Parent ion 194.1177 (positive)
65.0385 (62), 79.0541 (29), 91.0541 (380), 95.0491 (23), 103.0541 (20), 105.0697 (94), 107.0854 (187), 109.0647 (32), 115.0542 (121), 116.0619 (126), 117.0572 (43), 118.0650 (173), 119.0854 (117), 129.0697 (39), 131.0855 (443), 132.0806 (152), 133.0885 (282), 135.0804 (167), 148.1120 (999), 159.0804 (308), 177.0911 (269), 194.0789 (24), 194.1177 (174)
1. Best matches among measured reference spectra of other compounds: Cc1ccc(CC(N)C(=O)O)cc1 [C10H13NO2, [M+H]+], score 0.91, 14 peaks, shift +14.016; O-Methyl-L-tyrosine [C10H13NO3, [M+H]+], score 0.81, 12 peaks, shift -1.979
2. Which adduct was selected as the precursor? [M+H]+
3. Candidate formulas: C11H15NO2 (+0.7 ppm)
4. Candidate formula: C11H15NO2
5. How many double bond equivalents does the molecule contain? 5
6. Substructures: carboxylic acid, primary amine, benzene ring
7. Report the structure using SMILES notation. Cc1ccc(CC(N)C(=O)O)cc1C
8. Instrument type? Orbitrap ID-X, MSn scans merged into one pseudo-MS2
9. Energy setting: NCE 15/20/40/60 merged
